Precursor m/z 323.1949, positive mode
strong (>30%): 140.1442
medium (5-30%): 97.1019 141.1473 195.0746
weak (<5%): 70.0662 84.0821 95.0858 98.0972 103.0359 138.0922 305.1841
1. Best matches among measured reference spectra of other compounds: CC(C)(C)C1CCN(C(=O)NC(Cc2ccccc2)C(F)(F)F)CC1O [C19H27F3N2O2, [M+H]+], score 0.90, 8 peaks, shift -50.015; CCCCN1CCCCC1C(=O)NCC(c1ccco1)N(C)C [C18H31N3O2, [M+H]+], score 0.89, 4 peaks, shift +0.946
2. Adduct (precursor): [M+H]+
3. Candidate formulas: C12H27ClN6O2 (-2.4 ppm), C15H25F3N2O2 (+2.5 ppm), C20H28ClF (+3.9 ppm), C15H28F2N2OS (-4.4 ppm), C20H25F3 (-10.0 ppm); 23 CHNOPSFCl formulas within 10 ppm
4. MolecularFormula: C15H25F3N2O2
5. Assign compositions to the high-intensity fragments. 195.0746 C7H10F3N2O+, 140.1442 C9H18N+, 97.1019 C7H13+, 84.0821 C5H10N+
6. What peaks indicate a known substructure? 84.0821 = tetrahydropyridinium (piperidine type)
7. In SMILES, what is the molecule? CC(C)(C)C1CCN(C(=O)NC(C2CC2)C(F)(F)F)CC1O
8. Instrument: Bruker timsTOF Pro 2
9. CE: 40 eV
